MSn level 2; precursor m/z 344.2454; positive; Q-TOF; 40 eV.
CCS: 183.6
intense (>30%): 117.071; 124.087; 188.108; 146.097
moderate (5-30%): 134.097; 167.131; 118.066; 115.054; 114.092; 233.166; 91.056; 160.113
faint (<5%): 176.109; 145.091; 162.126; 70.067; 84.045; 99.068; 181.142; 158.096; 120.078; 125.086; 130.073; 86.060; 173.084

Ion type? [M+H]+
Q: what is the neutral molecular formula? C19H29N5O
SMILES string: CCn1c(C)nnc1CN(C)CC1OCCN(C)C1c1ccccc1
